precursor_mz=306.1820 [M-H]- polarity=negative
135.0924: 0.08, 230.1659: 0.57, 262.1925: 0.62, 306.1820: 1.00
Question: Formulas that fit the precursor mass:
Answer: C16H25N3O3 (-1.0 ppm), C11H26ClN7O (+1.8 ppm), C14H30NO4P (-6.4 ppm), C15H30ClNO3 (-7.0 ppm), C14H22FN7 (-9.1 ppm); 15 CHNOPSFCl formulas within 10 ppm
Question: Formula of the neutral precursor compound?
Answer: C16H25N3O3
Question: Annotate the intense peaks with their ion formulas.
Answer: 262.1925 C15H24N3O-, 230.1659 C14H20N3-, 135.0924 C8H11N2-
Question: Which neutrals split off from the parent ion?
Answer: CO2 (carbon dioxide) to 262.1925
Question: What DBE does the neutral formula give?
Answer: 6
Question: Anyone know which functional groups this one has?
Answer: carboxylic acid; methoxy; piperidine; pyrimidine
Question: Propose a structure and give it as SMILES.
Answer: c1(N2CCCC(COC)(C(=O)O)C2)cc(C(C)(C)C)ncn1
Question: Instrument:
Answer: Bruker timsTOF Pro 2
Question: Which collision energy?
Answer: 20 eV
Question: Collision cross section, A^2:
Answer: 201.5
